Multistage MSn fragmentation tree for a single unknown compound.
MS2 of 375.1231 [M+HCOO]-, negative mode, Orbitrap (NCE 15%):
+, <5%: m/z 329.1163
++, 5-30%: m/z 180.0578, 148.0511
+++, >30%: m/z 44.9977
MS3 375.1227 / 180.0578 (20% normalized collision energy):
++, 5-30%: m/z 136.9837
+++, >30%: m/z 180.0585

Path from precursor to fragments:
C18H20ClN4O3-, minus C8H9N3O3 gives C10H11ClN-
{"formula": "C17H19ClN4O", "smiles": "CC1(C)CN(C(=O)C2CCc3nncn3C2)c2cccc(Cl)c21"}
